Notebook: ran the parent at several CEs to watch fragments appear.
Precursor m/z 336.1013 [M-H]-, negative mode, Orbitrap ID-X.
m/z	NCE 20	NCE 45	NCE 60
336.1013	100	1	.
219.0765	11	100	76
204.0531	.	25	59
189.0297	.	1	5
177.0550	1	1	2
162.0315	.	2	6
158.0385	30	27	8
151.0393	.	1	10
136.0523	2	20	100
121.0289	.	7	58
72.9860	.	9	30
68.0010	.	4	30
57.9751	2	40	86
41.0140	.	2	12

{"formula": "C15H19N3O4S", "name": "2-(3,4-dimethoxyphenyl)-N-[5-(ethoxymethyl)-1,3,4-thiadiazol-2-yl]acetamide", "smiles": "CCOCc1nnc(NC(=O)Cc2ccc(OC)c(OC)c2)s1"}
